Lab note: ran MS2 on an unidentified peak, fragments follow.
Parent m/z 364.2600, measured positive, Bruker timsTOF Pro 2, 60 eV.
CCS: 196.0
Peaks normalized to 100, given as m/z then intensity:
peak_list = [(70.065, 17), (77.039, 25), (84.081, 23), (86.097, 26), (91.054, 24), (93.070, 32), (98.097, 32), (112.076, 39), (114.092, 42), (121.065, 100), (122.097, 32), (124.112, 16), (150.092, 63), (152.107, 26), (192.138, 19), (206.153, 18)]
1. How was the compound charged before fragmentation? [M+H]+
2. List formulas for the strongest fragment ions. 150.092 C9H12NO+; 121.065 C8H9O+; 114.092 C6H12NO+; 112.076 C6H10NO+; 98.097 C6H12N+
3. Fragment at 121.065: C8H9O+
4. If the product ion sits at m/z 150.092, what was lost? C11H22N2O2
5. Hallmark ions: 84.081 = tetrahydropyridinium (piperidine type)
6. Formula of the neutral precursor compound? C20H33N3O3
7. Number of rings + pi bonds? 6
8. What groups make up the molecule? amide; tertiary amine; piperidine
9. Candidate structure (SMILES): O=C(CN1CCC2(CC1)CC2C(=O)N1CCCCC1)NCC1CCCO1
